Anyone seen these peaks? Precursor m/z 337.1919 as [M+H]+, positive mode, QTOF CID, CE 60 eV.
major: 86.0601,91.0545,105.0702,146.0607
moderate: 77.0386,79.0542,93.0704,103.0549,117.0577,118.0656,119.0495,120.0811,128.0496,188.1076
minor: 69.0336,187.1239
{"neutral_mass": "336.1838", "formula": "C21H24N2O2", "fragments": "188.1076 C12H14NO+, 146.0607 C9H8NO+, 120.0811 C8H10N+, 118.0656 C8H8N+, 105.0702 C8H9+, 91.0545 C7H7+, 86.0601 C4H8NO+, 77.0386 C6H5+", "groups": "amide, benzene ring", "smiles": "C(=O)(CCc1ccccc1)NCCCC(=O)N1Cc2ccccc2C1"}
